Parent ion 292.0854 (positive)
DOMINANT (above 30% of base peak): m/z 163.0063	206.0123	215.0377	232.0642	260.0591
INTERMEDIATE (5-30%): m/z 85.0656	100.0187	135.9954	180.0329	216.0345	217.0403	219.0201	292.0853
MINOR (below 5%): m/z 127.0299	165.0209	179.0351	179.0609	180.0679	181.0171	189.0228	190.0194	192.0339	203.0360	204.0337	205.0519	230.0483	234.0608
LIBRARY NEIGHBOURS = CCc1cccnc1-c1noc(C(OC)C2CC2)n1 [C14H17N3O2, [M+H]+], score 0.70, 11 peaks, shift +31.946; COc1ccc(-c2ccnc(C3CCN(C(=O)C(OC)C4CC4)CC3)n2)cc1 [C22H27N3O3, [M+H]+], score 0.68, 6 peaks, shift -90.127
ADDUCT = [M+H]+
CANDIDATE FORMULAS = C14H14ClN3O2 (+2.3 ppm), C12H10FN5O3 (+4.7 ppm), C7H16F2N3O5P (-4.9 ppm), C7H8F3N9O (-7.8 ppm); 45 CHNOPSFCl formulas within 10 ppm
FORMULA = C14H14ClN3O2
FRAGMENTS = 232.0642 C12H11ClN3+, 206.0123 C9H5ClN3O+, 163.0063 C8H4ClN2+
SMILES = c1c(Cl)cnc2nc(NC(=O)C(OC)C3CC3)ccc12
INSTRUMENT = Bruker timsTOF Pro 2
COLLISION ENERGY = 20/40/60 eV combined
CCS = 166.1
